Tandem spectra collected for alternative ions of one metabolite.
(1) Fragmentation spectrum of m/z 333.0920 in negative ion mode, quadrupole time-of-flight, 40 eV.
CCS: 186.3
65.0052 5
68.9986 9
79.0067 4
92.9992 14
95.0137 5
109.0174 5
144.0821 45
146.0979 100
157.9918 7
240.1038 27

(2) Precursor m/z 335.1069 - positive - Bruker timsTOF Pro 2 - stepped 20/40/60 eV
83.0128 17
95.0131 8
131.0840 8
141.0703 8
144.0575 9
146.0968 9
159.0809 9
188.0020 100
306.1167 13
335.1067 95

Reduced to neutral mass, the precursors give 334.0993 from 333.0920 as [M-H]-, 334.0996 from 335.1069 as [M+H]+.
1. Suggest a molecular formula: C16H18N2O4S
2. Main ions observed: from the [M+H]+ precursor, 188.0020 C6H6NO4S+, 159.0809 C11H11O+, 146.0968 C10H12N+, 144.0575 C10H8O+, 95.0131 C5H3O2+
3. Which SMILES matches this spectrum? CCc1cccc2c1N(C(=O)c1coc(S(=O)(=O)NC)c1)CC2
4. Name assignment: 4-(7-ethyl-2,3-dihydro-1H-indole-1-carbonyl)-N-methylfuran-2-sulfonamide
